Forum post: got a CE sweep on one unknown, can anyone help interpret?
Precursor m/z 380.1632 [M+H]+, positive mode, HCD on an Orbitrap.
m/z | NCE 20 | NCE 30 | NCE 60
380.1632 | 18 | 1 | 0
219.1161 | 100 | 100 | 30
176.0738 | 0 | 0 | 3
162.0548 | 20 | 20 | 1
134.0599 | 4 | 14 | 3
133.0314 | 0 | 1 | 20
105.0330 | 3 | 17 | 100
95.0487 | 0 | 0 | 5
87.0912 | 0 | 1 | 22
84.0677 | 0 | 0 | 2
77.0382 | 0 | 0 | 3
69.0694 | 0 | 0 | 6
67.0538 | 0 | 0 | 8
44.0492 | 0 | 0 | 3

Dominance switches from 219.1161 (C9H19N2O2S+) to 105.0330 (C7H5O+) across the collision energy range.
{"fragments": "219.1161 C9H19N2O2S+; 162.0548 C9H8NO2+; 134.0599 C8H8NO+; 133.0314 C5H9O2S+; 105.0330 C7H5O+; 87.0912 C4H11N2+", "formula": "C18H25N3O4S", "smiles": "O=S1(=O)CCC(N2CCN(C(=O)CNC(=O)c3ccccc3)CC2)CC1"}
